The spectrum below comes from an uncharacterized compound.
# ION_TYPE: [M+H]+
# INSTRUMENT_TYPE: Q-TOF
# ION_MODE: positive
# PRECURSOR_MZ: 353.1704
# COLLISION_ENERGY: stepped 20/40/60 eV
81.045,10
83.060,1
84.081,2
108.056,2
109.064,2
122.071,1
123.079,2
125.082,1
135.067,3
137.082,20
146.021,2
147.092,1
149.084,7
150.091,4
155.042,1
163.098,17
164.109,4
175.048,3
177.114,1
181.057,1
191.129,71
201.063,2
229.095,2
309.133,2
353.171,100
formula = C16H19F3N6
smiles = CNc1cc(N2CCCC2CNc2cccc(C(F)(F)F)n2)ncn1
name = N-methyl-6-[2-({[6-(trifluoromethyl)pyridin-2-yl]amino}methyl)pyrrolidin-1-yl]pyrimidin-4-amine
